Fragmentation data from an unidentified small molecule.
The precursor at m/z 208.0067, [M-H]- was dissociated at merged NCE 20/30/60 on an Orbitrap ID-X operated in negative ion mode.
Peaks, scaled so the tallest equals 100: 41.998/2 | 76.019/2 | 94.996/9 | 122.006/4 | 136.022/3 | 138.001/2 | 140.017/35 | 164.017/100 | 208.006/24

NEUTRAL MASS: 209.0147
PRECURSOR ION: C9H6NO3S-
FRAGMENTS: 164.017 C8H6NOS-; 140.017 C6H6NOS-; 136.022 C7H6NS-; 122.006 C6H4NS-
NEUTRAL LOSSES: CO2 (carbon dioxide) to 164.017
DIAGNOSTIC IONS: 41.998 = cyanate
FORMULA: C9H7NO3S
RDBE: 7
GROUPS: carboxylic acid; lactam; thioether; benzene ring
SMILES: C1(=O)CSc2cc(C(=O)O)ccc2N1
